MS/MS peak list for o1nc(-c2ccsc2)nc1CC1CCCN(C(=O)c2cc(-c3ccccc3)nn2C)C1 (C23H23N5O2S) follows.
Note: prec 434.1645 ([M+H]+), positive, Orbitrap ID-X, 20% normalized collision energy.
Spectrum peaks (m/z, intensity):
# Product m/z | Relative intensity
150.996 | 6
185.071 | 33
276.080 | 7
310.155 | 4
434.165 | 100
